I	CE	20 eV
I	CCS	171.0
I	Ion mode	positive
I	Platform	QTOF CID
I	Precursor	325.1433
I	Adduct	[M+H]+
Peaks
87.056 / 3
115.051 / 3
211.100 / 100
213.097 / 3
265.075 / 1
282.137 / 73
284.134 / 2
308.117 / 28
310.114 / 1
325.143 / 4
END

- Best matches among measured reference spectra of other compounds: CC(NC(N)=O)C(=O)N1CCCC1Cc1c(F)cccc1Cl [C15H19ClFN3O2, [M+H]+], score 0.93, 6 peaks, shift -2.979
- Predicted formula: C15H21ClN4O2
- Which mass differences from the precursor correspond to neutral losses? H3N (ammonia) to 308.117; CHNO (isocyanic acid) to 282.137
- Structure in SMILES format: Cc1c(Cl)cccc1N1CCN(C(=O)C(C)NC(N)=O)CC1
